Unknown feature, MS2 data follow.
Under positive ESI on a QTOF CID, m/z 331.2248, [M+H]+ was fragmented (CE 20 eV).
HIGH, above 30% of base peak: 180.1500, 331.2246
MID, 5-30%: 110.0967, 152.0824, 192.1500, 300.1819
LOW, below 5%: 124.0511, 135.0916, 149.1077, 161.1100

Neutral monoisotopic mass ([M+H]+): 331.2248 - 1.0073 = 330.2175 Da
Candidates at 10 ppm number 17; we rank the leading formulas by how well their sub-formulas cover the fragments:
C17H26N6O +2.2 ppm, 99%
C14H27FN6O2 -1.3 ppm, 87%
C15H31N4O2P -2.8 ppm, 87%
C14H30N6OS -8.0 ppm, 87%
The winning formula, C17H26N6O, shows a +2.2 ppm deviation and RDBE 8.
Interpretation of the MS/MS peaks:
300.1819 C16H22N5O+, loss of methylamine (CH5N)
192.1500 C11H18N3+, loss of C6H9N3O
180.1500 C10H18N3+, loss of C7H9N3O
152.0824 C7H10N3O+, loss of C10H17N3
149.1077 C9H13N2+, loss of C8H14N4O
110.0967 C7H12N+, loss of C10H15N5O
Structural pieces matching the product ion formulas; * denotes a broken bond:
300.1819 *CCCC(CNc1cc(OCC)ncn1)C(*)c1ccnn1C
192.1500 *CC1CCCN(C)C1c1ccnn1C
180.1500 *C1CCCN(C)C1c1ccnn1C
152.0824 *CNc1cc(OCC)ncn1
Identified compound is 6-ethoxy-N-{[(2R,3S)-1-methyl-2-(1-methyl-1H-pyrazol-5-yl)piperidin-3-yl]methyl}pyrimidin-4-amine; C17H26N6O; CCOc1cc(NCC2CCCN(C)C2c2ccnn2C)ncn1
